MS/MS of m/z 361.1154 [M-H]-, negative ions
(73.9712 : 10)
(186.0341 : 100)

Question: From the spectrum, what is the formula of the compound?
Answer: C14H20F2N4O3S
Question: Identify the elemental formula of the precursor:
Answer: C14H19F2N4O3S-
Question: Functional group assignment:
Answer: amide; morpholine
Question: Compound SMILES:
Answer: O=C(COc1nsnc1N1CCOCC1)NCC1CCCC1(F)F
Question: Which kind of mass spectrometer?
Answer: Bruker timsTOF Pro 2
Question: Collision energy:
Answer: 40 eV
Question: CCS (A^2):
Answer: 179.4
